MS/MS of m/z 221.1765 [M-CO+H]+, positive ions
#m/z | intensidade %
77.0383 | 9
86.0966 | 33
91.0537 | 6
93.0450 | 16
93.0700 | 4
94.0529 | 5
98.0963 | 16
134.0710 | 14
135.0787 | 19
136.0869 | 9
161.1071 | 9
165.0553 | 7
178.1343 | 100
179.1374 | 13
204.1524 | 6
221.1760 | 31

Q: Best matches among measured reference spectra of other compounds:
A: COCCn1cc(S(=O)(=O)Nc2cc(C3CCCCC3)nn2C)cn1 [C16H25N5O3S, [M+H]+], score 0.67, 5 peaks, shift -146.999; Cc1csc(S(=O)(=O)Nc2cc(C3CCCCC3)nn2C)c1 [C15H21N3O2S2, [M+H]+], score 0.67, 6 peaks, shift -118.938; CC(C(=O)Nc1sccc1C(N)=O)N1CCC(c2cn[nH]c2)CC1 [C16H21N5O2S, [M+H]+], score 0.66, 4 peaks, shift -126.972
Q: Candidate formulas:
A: C13H20N4O (+1.7 ppm), C13H28S2 (+3.6 ppm), C12H24O5 (+7.1 ppm); 6 CHNOPSFCl formulas within 10 ppm
Q: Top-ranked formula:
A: C13H20N4O
Q: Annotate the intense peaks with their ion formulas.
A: 178.1343 C10H16N3+; 135.0787 C7H9N3+; 86.0966 C5H12N+
Q: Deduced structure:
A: CCCC1(C)C(=O)NCCN1Cc1cncnc1
Q: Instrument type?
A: Bruker timsTOF Pro 2
Q: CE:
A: 20/40/60 eV combined
Q: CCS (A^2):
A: 150.7
